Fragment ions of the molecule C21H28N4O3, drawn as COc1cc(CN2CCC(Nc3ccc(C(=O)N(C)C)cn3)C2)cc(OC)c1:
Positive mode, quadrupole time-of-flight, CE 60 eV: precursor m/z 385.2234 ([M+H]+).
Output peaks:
BEGIN PEAKS
m/z:151.0764 | intensity:1.00
m/z:91.0550 | intensity:0.44
m/z:121.0656 | intensity:0.31
m/z:77.0398 | intensity:0.21
m/z:190.0988 | intensity:0.19
m/z:108.0578 | intensity:0.12
m/z:147.0562 | intensity:0.11
m/z:136.0524 | intensity:0.07
m/z:78.0472 | intensity:0.07
m/z:204.1140 | intensity:0.05
m/z:161.0717 | intensity:0.05
m/z:119.0612 | intensity:0.03
END PEAKS
Ion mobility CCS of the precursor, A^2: 193.4
